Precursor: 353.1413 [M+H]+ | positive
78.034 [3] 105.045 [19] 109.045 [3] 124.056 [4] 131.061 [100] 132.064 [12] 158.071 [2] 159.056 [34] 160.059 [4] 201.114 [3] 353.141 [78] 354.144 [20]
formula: C19H17FN4O2
fragments: 201.114 C11H13N4+, 131.061 C8H7N2+, 124.056 C7H7FN+
smiles: O=C1NCCN(C(=O)Cc2cn3ccccc3n2)C1c1ccccc1F
instrument: Bruker timsTOF Pro 2
collision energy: 20/40/60 eV combined
ccs: 183.5
